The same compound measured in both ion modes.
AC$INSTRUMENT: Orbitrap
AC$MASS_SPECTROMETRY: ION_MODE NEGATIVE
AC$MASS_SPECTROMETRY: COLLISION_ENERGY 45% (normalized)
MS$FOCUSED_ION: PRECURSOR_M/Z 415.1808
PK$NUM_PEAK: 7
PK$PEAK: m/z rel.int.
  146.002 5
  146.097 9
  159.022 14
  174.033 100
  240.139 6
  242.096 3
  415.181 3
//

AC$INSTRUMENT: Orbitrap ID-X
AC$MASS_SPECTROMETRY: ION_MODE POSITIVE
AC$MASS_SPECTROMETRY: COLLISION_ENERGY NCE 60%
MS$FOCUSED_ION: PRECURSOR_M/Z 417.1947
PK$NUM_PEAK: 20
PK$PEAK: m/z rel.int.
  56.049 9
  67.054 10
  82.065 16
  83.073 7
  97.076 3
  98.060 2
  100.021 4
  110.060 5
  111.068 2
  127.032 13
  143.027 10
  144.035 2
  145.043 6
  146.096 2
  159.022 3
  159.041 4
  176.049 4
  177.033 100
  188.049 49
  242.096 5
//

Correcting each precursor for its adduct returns 416.1881 from 415.1808 as [M-H]-, 416.1874 from 417.1947 as [M+H]+.
formula: C21H28N4O3S
smiles: CCn1cnc(S(=O)(=O)N2CCC(C(=O)Nc3cccc4c3CCCC4)CC2)c1
name: 1-[(1-ethyl-1H-imidazol-4-yl)sulfonyl]-N-(5,6,7,8-tetrahydronaphthalen-1-yl)piperidine-4-carboxamide
